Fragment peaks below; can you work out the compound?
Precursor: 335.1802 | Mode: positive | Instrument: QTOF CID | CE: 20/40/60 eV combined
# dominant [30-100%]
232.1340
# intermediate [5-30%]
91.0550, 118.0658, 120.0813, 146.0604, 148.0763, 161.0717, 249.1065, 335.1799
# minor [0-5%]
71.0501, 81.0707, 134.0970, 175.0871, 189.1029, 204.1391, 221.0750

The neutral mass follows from [M+H]+ as 335.1802 - 1.0073 = 334.1729 Da.
Candidate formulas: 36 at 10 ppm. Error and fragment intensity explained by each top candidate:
C15H27FN2O3S +0.8 ppm, 96%
C11H26N8S2 +2.2 ppm, 92%
C18H26N2O2S +4.3 ppm, 100%
C13H27ClN6S +6.8 ppm, 92%
C15H24F2N2O4 +7.5 ppm, 96%
The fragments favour C18H26N2O2S (+4.3 ppm; RDBE 7).
Assigned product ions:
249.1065 C13H17N2OS+, loss of C5H10O
232.1340 C14H18NO2+, loss of C4H9NS
161.0717 C9H9N2O+, loss of C9H18OS
148.0763 C9H10NO+, loss of C9H17NOS
146.0604 C9H8NO+, loss of C9H19NOS
120.0813 C8H10N+, loss of C10H17NO2S
118.0658 C8H8N+, loss of C10H19NO2S
Each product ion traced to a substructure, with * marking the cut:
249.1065 *CNc1cccc(C(=O)N2CCSCC2)c1C
232.1340 *C(=O)c1cccc(NCCC2CCCO2)c1C
148.0763 *CNc1cccc(C(*)=O)c1C
146.0604 *CNc1cccc(C(*)=O)c1C
In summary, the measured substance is C1CN(C(=O)c2cccc(NCCC3CCCO3)c2C)CCS1, of composition C18H26N2O2S.
